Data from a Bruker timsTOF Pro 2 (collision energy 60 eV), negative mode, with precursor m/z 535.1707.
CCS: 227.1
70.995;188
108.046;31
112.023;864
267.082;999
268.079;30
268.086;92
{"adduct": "[2M-H]-", "formula": "C12H16N2O3S", "precursor_ion": "C24H31N4O6S2-", "fragments": "112.023 C5H6NS-; 108.046 C6H6NO-", "smiles": "Cc1nc(C)c(C(=O)NC2(C(=O)O)CCCC2)s1"}
